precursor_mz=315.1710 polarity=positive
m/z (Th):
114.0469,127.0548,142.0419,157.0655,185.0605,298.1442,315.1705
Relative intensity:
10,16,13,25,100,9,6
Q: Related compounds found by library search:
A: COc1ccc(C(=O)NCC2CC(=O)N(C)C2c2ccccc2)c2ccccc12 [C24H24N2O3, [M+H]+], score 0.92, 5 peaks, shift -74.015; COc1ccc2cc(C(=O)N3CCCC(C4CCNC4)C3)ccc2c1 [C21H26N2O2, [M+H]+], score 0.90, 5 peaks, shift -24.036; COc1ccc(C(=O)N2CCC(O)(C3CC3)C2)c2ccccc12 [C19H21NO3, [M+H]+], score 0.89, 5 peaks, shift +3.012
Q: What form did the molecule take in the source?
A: [M+H]+
Q: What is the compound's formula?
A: C18H22N2O3
Q: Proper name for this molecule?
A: N-[(4-aminooxan-4-yl)methyl]-4-methoxynaphthalene-1-carboxamide
Q: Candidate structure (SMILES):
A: COc1ccc(C(=O)NCC2(N)CCOCC2)c2ccccc12
Q: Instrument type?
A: Bruker timsTOF Pro 2
Q: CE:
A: stepped 20/40/60 eV
Q: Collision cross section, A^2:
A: 179.1
